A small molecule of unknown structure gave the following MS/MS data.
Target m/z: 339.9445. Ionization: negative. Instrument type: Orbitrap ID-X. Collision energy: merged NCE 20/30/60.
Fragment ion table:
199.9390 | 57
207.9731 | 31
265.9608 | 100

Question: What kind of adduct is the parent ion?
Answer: [M-H]-
Question: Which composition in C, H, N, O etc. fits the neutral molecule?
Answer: C12H8ClN3OS3
Question: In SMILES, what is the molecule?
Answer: O=C(CSc1nc2cc(Cl)ccc2s1)Nc1nccs1
Question: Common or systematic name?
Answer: 2-[(5-Chloro-1,3-benzothiazol-2-yl)sulfanyl]-N-(1,3-thiazol-2-yl)acetamide
